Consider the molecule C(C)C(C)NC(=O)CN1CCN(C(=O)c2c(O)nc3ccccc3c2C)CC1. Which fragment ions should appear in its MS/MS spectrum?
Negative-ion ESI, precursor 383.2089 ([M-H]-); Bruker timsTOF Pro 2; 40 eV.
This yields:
{129.1013[8] (C6H13N2O-),158.0615[83] (C10H8NO-),184.0408[100] (C11H6NO2-),213.1025[7] (C13H13N2O-),225.0649[5] (C13H9N2O2-),270.1246[19] (C15H16N3O2-),336.2095[2],383.2075[55] (C21H27N4O3-)}
Collision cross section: 285.1
